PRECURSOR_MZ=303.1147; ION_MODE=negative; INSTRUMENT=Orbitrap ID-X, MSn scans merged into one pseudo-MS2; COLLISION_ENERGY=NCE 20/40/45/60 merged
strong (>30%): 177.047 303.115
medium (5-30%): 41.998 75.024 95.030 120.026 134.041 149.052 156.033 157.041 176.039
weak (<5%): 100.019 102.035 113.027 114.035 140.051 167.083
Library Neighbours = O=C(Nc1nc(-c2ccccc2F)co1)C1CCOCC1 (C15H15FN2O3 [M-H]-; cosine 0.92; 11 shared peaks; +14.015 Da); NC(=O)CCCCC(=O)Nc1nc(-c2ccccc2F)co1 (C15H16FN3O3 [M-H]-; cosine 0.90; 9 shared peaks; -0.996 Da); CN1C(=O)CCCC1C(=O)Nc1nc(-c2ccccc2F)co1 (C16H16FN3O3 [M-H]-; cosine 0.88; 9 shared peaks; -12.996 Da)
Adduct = [M-H]-
Formula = C16H17FN2O3
Fragments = 177.047 C9H6FN2O-; 176.039 C9H5FN2O-; 157.041 C9H5N2O-; 149.052 C8H6FN2-; 134.041 C8H5FN-
Diagnostic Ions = 41.998 = cyanate
Smiles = CC1CC(C(=O)Nc2nc(-c3ccccc3F)co2)CCO1
